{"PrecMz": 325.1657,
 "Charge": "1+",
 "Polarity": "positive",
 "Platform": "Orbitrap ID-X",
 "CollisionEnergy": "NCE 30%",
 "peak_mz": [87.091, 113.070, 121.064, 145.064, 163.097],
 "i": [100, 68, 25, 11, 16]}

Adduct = [M+H]+
Formula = C18H20N4O2
Fragments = 113.070 C5H9N2O+; 87.091 C4H11N2+
Rdbe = 11
Smiles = O=C(Nc1ccccc1)N1CCN(C(=O)Nc2ccccc2)CC1
Name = 1,4-Piperazinedicarboxanilide
